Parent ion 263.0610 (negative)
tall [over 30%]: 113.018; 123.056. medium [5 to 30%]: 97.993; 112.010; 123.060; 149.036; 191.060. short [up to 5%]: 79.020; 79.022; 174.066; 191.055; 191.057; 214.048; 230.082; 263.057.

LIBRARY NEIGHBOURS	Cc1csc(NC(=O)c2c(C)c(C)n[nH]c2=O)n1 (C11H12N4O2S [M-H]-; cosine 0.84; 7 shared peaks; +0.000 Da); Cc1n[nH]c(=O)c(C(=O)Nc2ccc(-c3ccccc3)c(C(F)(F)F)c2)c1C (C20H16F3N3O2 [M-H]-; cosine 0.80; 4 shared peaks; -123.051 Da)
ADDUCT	[M-H]-
CANDIDATE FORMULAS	C12H18Cl2O2 (-0.4 ppm), C11H12N4O2S (+0.7 ppm), C10H16O6S (+5.7 ppm), C10H17Cl2F3 (+8.8 ppm), C11H9FN4O3 (+9.1 ppm); 32 CHNOPSFCl formulas within 10 ppm
FORMULA	C11H12N4O2S
GROUPS	amide; thiazole
SMILES	Cc1cnc(NC(=O)c2c(C)c(C)n[nH]c2=O)s1
INSTRUMENT	Bruker timsTOF Pro 2
COLLISION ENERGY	40 eV
CCS	157.6
